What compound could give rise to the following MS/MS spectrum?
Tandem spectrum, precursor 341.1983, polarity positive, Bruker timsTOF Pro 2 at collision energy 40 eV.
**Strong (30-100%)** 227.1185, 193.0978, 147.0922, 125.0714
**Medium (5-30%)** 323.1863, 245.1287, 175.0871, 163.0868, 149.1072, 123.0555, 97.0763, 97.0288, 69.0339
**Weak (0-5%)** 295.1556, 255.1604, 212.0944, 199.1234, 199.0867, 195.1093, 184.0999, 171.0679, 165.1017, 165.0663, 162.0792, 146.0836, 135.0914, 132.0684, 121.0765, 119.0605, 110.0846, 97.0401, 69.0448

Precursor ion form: [M+H]+. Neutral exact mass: 340.1899. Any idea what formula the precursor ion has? C19H25N4O2+. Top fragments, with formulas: 227.1185 C14H15N2O+; 193.0978 C10H13N2O2+; 147.0922 C9H11N2+; 125.0714 C6H9N2O+; 97.0763 C5H9N2+. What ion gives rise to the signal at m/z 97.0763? C5H9N2+. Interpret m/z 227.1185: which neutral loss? C5H10N2O. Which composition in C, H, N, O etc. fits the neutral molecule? C19H24N4O2. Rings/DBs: 10. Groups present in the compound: amide, aniline nitrogen, benzene ring, imidazole. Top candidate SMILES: CCn1ccnc1C1OCCC1C(=O)N1CCN(C)c2ccccc21.
